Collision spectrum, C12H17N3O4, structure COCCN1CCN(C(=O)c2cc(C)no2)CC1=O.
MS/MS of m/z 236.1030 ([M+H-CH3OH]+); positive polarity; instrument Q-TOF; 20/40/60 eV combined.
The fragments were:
# m/z|I
70.0655|0.07
82.0292|0.34
95.0606|0.03
97.0758|0.04
110.0239|0.12
125.0714|0.50
127.0862|0.05
153.0662|0.05
165.0661|0.03
167.0815|0.03
195.0774|0.05
236.1037|1.00
Ion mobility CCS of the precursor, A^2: 153.4
